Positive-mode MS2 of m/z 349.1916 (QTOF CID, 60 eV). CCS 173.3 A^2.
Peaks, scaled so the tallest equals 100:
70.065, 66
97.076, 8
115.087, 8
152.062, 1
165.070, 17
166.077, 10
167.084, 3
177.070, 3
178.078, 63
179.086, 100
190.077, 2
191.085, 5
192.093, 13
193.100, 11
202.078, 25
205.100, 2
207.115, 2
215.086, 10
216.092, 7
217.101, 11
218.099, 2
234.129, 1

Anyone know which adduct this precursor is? [M+H]+. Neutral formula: C22H24N2O2. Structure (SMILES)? O=C(CCCc1ccc2c(c1)-c1ccccc1C2)NC1CCCNC1=O.
